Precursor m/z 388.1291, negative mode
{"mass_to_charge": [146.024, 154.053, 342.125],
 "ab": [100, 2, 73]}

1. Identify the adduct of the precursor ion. [M+HCOO]-
2. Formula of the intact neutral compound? C21H17N3O2
3. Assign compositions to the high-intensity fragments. 342.125 C21H16N3O2-; 146.024 C8H4NO2-
4. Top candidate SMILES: N#Cc1ccc2[nH]cc(CCCCN3C(=O)c4ccccc4C3=O)c2c1
5. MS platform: Orbitrap ID-X
6. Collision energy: merged NCE 15/20/60
